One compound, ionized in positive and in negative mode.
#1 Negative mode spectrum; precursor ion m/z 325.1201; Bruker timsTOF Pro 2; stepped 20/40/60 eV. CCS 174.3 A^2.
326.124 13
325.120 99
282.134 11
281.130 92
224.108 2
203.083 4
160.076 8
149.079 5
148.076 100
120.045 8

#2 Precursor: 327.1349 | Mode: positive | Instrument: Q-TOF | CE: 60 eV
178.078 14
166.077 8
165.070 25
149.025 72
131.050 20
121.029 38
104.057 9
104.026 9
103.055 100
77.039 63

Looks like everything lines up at 326.1274 from 325.1201 as [M-H]-, 326.1276 from 327.1349 as [M+H]+ neutral.
From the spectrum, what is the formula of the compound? C18H18N2O4. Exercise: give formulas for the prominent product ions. from the [M-H]- precursor, 281.130 C17H17N2O2-; 203.083 C11H11N2O2-; 160.076 C10H10NO-; 148.076 C9H10NO-; 120.045 C7H6NO-. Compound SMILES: CNC(=O)c1cccc(CCNC(=O)c2ccc(C(=O)O)cc2)c1. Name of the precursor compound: 4-({2-[3-(methylcarbamoyl)phenyl]ethyl}carbamoyl)benzoic acid.
